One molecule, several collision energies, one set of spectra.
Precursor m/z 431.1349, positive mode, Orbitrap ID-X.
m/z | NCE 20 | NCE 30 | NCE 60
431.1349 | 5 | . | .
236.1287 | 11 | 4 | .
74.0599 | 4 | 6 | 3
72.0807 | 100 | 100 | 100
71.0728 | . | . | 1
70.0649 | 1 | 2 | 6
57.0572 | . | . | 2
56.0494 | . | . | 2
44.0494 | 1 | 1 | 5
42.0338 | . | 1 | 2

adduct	[M+H]+
fragments	236.1287 C13H18NO3+; 72.0807 C4H10N+
formula	C20H22ClF3N2O3
smiles	c1(Cl)ccc(NC(=O)c2c(OCC)cccc2OCCN(C)C)cc1C(F)(F)F
